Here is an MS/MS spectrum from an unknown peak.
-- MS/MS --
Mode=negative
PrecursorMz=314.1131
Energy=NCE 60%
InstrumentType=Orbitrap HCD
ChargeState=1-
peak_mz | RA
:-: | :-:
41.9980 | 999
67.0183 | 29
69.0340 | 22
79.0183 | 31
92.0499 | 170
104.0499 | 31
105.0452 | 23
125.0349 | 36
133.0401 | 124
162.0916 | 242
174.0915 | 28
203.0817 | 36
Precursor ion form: [M-H]-. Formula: C16H17N3O4. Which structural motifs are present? amide; benzene ring; furan. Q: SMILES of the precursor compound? CCCC(=O)Nc1ccc(C(=O)NNC(=O)c2ccco2)cc1.
